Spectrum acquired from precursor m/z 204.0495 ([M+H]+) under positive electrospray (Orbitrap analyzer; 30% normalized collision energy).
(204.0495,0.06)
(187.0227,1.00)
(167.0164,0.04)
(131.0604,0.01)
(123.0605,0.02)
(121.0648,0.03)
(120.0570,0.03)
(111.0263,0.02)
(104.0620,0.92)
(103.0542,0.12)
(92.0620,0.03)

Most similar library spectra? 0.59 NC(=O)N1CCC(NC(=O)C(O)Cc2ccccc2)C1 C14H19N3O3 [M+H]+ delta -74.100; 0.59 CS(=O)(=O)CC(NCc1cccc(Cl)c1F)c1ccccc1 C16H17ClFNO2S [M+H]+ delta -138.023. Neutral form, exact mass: 203.0416. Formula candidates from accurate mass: C6H4F3N5 (+1.7 ppm), C5H11F2NO3S (-2.7 ppm), C8H10FNO2S (+2.9 ppm), C7H9NO6 (-3.8 ppm). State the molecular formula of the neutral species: C8H10FNO2S. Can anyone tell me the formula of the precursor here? C8H11FNO2S+. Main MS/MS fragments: 187.0227 C8H8FO2S+; 104.0620 C8H8+; 103.0542 C8H7+. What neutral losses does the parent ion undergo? H3N (ammonia) to 187.0227. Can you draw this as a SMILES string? NCCc1ccc(S(=O)(=O)F)cc1.
